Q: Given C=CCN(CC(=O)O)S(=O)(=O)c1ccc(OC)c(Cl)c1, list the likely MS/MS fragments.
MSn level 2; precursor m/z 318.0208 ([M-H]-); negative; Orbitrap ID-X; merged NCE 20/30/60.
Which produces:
- strong (>30%): 204.972 [C7H6ClO3S-]
- medium (5-30%): 260.015 [C10H11ClNO3S-],111.000 [C6H4Cl-],141.011 [C7H6ClO-]
- weak (<5%): 318.020 [C12H13ClNO5S-],64.970 [HO2S-]
